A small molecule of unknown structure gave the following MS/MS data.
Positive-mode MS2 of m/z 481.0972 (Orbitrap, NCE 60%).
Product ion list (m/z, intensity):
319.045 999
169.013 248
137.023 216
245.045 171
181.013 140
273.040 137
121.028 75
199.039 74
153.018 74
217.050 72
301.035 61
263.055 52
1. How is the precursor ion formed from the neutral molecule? [M+H]+
2. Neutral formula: C21H20O13
3. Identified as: Quercetagitrin
4. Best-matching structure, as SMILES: O=c1c(O)c(-c2ccc(O)c(O)c2)oc2cc(OC3OC(CO)C(O)C(O)C3O)c(O)c(O)c12
5. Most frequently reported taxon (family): Asteraceae
